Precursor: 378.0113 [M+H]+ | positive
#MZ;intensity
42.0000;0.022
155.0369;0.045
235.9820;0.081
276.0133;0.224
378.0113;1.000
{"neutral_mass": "377.0043", "formula": "C15H13BrClN5", "precursor_ion": "C15H14BrClN5+", "fragments": "276.0133 C12H11BrN3+, 235.9820 C9H7BrN3+, 155.0369 C7H8ClN2+", "smiles": "Clc1cnn(CC2CN(c3ncc4cc(Br)ccc4n3)C2)c1", "name": "6-bromo-2-{3-[(4-chloro-1H-pyrazol-1-yl)methyl]azetidin-1-yl}quinazoline", "instrument": "Orbitrap ID-X", "collision_energy": "NCE 20%"}
